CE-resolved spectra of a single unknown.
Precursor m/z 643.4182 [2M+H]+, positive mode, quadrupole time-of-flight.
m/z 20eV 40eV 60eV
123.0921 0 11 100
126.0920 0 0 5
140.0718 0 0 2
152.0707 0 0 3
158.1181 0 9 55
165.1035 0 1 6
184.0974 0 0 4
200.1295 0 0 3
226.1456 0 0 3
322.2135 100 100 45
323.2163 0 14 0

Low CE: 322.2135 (C17H28N3O3+) most intense. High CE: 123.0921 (C7H11N2+) most intense.
FRAGMENTS: 322.2135 C17H28N3O3+; 158.1181 C8H16NO2+; 123.0921 C7H11N2+
FORMULA: C17H27N3O3
SMILES: C(=O)(CC(C)c1c(C)n[nH]c1C)N1CCC(CC(=O)OC)CC1
NAME: methyl 2-{1-[3-(3,5-dimethyl-1H-pyrazol-4-yl)butanoyl]piperidin-4-yl}acetate
